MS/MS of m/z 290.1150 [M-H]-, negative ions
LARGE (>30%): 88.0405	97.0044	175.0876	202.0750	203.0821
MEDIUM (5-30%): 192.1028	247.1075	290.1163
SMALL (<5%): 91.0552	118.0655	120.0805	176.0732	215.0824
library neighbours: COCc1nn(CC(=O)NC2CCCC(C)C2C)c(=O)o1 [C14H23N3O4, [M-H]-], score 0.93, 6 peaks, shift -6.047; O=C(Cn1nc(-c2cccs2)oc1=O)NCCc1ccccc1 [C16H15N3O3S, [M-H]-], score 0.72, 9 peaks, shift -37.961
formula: C14H17N3O4
precursor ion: C14H16N3O4-
smiles: COCc1nn(CC(=O)NCc2ccccc2C)c(=O)o1
instrument: Bruker timsTOF Pro 2
collision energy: 20/40/60 eV combined
ccs: 171.7
